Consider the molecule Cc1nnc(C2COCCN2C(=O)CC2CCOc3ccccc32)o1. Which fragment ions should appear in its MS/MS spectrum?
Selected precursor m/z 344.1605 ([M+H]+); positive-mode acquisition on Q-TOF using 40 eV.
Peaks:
strong (>30%): 85.040 [C3H5N2O+] 86.060 [C4H8NO+] 133.065 [C9H9O+]
medium (5-30%): 105.070 [C8H9+] 131.050 [C9H7O+]
weak (<5%): 170.092 [C7H12N3O2+]
Collision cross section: 172.6
